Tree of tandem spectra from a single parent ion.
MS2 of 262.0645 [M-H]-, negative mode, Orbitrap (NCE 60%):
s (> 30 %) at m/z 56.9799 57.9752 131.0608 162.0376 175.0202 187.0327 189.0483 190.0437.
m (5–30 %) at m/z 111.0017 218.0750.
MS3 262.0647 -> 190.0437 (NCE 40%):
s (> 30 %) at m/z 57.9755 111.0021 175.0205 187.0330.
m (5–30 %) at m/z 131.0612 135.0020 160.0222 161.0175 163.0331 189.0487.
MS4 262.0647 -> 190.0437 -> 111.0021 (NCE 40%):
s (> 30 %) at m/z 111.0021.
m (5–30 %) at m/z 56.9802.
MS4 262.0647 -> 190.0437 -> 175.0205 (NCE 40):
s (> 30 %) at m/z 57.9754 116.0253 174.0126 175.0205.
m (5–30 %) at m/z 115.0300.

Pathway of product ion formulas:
C12H12N3O2S- -(C3H4O2)-> C9H8N3S- -(CH3)-> C8H5N3S-
Formula: C12H13N3O2S
Smiles: O=C(O)CNc1ncnc2sc3c(c12)CCCC3
